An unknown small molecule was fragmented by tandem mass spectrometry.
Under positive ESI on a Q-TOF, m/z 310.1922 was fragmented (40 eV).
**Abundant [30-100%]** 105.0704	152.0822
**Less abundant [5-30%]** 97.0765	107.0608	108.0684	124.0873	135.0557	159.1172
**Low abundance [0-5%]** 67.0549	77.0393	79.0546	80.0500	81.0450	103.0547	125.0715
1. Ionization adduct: [M+H]+
2. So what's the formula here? C19H23N3O
3. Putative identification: N-[1-(3-methylphenyl)cyclopentyl]-2-(pyrimidin-5-yl)propanamide
4. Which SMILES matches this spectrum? Cc1cccc(C2(NC(=O)C(C)c3cncnc3)CCCC2)c1
